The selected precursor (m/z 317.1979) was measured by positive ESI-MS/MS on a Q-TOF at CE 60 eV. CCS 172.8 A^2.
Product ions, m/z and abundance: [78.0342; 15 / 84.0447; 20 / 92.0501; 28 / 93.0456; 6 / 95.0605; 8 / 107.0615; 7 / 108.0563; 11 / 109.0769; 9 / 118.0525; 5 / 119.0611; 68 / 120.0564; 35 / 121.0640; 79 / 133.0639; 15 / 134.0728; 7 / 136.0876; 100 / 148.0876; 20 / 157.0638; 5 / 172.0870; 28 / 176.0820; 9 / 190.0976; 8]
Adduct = [M+H]+
Formula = C17H24N4O2
Groups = amide; lactam
Smiles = C1(C(=O)Nc2nccnc2C2CC2)CC(=O)N(C(CC)CC)C1
Name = N-(3-cyclopropylpyrazin-2-yl)-5-oxo-1-(pentan-3-yl)pyrrolidine-3-carboxamide
